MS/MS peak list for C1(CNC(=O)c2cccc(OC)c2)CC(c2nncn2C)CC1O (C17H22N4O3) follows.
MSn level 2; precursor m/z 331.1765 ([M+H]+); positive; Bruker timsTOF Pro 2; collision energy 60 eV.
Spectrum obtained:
strong (>30%): 77.0396 92.0269 107.0503 135.0447
medium (5-30%): 79.0555 146.0721 147.0797 162.1035
CCS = 181.5
